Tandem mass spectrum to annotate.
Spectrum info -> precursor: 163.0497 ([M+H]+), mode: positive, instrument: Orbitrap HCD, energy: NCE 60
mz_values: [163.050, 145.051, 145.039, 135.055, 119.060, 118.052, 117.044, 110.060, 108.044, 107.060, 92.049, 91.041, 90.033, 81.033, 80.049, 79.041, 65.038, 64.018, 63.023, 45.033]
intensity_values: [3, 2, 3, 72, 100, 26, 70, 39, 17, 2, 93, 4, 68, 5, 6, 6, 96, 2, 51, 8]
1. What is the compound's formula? C8H6N2O2
2. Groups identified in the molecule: carboxylic acid, pyridine
3. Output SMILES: O=C(O)c1cnc2[nH]ccc2c1
